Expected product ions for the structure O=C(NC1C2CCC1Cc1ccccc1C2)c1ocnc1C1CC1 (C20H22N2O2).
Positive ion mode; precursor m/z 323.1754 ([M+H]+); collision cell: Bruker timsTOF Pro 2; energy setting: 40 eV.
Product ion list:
mz          norm. int.  ion
===================================
80.0505     4           C5H6N+
91.0550     12          C7H7+
105.0707    5           C8H9+
108.0453    8           C6H6NO+
115.0550    8           C9H7+
117.0707    19          C9H9+
125.0351    2           C5H5N2O2+
127.0549    4           C10H7+
128.0627    17          C10H8+
129.0707    100         C10H9+
136.0402    11          C7H6NO2+
141.0707    4           C11H9+
143.0866    18          C11H11+
153.0668    11          C7H9N2O2+
171.1177    4           C13H15+
Ion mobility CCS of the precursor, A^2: 178.4
